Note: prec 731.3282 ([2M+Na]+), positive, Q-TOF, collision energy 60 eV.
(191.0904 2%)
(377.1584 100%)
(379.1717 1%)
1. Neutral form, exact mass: 354.1692
2. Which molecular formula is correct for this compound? C19H22N4O3
3. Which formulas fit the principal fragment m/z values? 377.1584 C19H22N4NaO3+
4. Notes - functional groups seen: amide; benzene ring; pyrazole
5. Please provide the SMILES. CN(C)C(=O)Cn1ccc(NC(=O)C2CC23CCOc2ccccc23)n1
